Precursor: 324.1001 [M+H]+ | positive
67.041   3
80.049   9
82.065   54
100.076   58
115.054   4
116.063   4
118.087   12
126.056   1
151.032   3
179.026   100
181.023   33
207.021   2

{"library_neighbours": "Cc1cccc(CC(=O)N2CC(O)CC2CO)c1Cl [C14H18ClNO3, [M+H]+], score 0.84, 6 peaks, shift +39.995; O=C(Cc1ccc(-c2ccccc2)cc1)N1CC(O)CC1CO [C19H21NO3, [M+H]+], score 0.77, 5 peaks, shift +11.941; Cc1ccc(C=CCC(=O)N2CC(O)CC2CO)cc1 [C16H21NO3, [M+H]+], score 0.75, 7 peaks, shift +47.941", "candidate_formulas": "C16H18ClNO4 (+1.2 ppm), C13H19ClFNO5 (-2.3 ppm), C13H22ClNO4S (-9.2 ppm); 63 CHNOPSFCl formulas within 10 ppm", "formula": "C16H18ClNO4", "rdbe": "8", "groups": "amide; alcohol; benzene ring; piperidine; furan; aryl chloride", "smiles": "Cc1c(Cl)ccc2c(CC(=O)N3CC(O)CC(O)C3)coc12", "name": "2-(6-chloro-7-methyl-1-benzofuran-3-yl)-1-[(3R,5S)-3,5-dihydroxypiperidin-1-yl]ethan-1-one", "instrument": "Bruker timsTOF Pro 2", "collision_energy": "40 eV", "ccs": "175.1"}
